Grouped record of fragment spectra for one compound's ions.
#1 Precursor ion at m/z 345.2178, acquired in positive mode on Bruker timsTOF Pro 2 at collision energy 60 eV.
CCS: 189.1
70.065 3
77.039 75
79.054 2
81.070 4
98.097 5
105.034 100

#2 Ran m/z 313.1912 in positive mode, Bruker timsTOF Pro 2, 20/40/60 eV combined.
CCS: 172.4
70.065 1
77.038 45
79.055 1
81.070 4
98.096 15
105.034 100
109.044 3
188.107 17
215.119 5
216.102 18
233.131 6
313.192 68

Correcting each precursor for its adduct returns 344.2105 from 345.2178 as [M+H]+; 344.2101 from 313.1912 as [M+H-CH3OH]+.
formula: C20H28N2O3
fragments: from the [M+H]+ precursor, 105.034 C7H5O+, 98.097 C6H12N+, 81.070 C6H9+, 77.039 C6H5+, 70.065 C4H8N+
smiles: COC1(C(C)NC(=O)C2CCN(C(=O)c3ccccc3)CC2)CCC1
